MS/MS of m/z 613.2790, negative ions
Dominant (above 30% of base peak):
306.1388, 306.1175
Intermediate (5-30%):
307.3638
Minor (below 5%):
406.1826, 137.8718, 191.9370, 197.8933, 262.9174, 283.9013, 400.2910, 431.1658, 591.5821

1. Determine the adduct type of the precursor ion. [2M-H]-
2. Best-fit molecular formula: C16H21NO5
3. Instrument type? Bruker timsTOF Pro 2
4. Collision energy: 20 eV
